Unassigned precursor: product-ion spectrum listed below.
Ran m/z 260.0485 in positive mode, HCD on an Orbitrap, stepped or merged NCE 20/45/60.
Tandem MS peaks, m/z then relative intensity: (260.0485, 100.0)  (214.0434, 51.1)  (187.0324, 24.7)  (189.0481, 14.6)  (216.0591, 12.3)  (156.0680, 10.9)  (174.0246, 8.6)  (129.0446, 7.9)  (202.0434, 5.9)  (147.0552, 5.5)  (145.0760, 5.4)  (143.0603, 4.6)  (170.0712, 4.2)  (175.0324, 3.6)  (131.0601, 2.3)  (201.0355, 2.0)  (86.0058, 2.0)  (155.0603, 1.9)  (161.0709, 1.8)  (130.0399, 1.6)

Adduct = [M+H]+
Formula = C12H9N3O2S
Name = [2-(1,3-thiazol-4-yl)-1H-benzimidazol-1-yl]acetic acid
Smiles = c12ccccc1[n+](CC(=O)[O-])c(-c1cscn1)[nH]2
